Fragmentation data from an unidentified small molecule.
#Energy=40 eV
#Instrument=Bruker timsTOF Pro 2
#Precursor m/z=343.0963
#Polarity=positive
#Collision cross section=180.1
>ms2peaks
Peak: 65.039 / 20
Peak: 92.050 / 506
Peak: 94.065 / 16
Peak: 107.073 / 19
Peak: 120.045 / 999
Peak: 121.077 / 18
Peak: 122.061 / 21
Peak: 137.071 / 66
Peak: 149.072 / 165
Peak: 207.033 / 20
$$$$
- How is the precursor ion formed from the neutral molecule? [M+H]+
- formula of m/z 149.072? C8H9N2O+
- Molecular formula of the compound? C17H15ClN4O2
- From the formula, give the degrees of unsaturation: 12
- Functional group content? amide, benzene ring, pyridine, aryl chloride
- Report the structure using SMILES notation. Cc1ccc(C(=O)NCCc2nc(-c3ccc(Cl)cc3)no2)cn1
- State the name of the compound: N-{2-[3-(4-chlorophenyl)-1,2,4-oxadiazol-5-yl]ethyl}-6-methylpyridine-3-carboxamide
